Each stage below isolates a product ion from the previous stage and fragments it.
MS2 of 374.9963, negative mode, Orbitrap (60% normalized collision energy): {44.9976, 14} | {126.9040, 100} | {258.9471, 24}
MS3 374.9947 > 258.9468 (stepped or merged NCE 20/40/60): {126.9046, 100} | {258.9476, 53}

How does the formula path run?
C11H12IN4O3- -(C5H8O3)-> C6H4IN4-
ADDUCT	[M-H]-
FORMULA	C11H13IN4O3
SMILES	Nc1ncnc2c1c(I)cn2C1CC(O)C(CO)O1
